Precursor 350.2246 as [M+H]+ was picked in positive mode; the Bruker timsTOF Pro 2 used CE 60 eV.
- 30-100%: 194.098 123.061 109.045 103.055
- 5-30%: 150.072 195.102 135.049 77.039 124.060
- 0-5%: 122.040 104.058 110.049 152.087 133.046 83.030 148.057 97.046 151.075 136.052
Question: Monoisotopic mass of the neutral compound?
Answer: 349.2166
Question: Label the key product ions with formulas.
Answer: 194.098 C11H13FNO+; 150.072 C9H9FN+; 109.045 C7H6F+
Question: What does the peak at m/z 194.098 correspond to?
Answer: C11H13FNO+
Question: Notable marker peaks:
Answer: 109.045 = fluorobenzyl
Question: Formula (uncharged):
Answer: C19H28FN3O2
Question: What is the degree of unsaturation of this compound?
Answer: 7
Question: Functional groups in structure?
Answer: amide, primary amine, tertiary amine, benzene ring, piperidine, morpholine, aryl fluoride
Question: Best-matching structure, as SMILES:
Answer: CC(N)C1CCCN(C(=O)C(c2ccccc2F)N2CCOCC2)C1
